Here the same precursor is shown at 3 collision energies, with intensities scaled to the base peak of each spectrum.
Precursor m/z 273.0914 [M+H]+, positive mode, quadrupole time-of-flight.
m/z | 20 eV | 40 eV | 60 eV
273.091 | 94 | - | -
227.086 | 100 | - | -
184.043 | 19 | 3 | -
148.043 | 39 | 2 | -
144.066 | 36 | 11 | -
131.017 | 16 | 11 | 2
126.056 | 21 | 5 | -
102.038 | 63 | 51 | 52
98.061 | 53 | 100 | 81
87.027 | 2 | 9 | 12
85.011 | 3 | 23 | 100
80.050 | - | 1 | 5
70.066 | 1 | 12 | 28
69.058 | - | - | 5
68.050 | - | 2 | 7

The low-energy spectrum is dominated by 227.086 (C10H15N2O2S+), the high-energy spectrum by 85.011 (C4H5S+).
formula	C11H16N2O4S
smiles	CN1CC(C(=O)NC2(C(=O)O)CCSC2)CC1=O
